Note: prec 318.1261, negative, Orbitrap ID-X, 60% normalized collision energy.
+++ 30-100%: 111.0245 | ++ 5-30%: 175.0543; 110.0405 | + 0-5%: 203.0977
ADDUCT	[M-H]-
NEUTRAL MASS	319.1332
CANDIDATE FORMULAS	C16H18FN3O3 (+0.5 ppm), C12H17N9S (+1.9 ppm), C9H24ClFN5O2P (-2.0 ppm), C13H19F2N3O4 (-3.1 ppm), C14H23FNO4P (-4.7 ppm); 22 CHNOPSFCl formulas within 5 ppm
FORMULA	C16H18FN3O3
SMILES	O=C(COc1ccc(F)cc1)Nc1cnn(C2CCOCC2)c1
